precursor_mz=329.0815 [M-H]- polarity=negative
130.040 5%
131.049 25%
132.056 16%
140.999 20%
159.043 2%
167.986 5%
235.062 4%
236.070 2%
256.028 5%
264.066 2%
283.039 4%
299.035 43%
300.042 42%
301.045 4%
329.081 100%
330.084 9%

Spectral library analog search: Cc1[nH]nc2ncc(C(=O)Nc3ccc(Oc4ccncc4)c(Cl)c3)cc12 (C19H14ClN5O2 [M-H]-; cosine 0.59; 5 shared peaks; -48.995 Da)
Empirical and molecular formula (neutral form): C16H15ClN4O2
Major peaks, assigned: 300.042 C14H9ClN4O2-; 299.035 C14H8ClN4O2-; 256.028 C13H7ClN3O-; 167.986 C7H3ClNO2-; 132.056 C7H6N3-
Precursor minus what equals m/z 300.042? C2H5
Q: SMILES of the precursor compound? c1cc(Cl)c(OCC)c(NC(=O)c2cnc3[nH]c(C)nc3c2)c1
Which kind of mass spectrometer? Bruker timsTOF Pro 2
Which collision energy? stepped 20/40/60 eV
CCS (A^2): 179.5
